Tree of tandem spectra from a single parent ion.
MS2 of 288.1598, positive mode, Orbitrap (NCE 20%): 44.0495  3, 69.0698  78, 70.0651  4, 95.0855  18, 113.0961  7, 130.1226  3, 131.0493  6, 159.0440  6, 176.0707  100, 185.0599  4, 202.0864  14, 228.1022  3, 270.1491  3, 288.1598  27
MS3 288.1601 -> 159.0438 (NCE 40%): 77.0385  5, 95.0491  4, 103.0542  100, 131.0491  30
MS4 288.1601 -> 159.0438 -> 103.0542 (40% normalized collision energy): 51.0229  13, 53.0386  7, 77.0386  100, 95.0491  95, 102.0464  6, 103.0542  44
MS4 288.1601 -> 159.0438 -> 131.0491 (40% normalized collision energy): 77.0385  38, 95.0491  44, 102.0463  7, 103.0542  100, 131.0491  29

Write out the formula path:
C17H22NO3+ -(C7H15NO)-> C10H7O2+ -(C2O2)-> C8H7+
C17H22NO3+ -(C7H15NO)-> C10H7O2+ -(CO)-> C9H7O+
Adduct: [M+H]+
Formula: C17H21NO3
Smiles: c12ccccc1occ2CC(=O)NC1CC(C)OC(C)C1
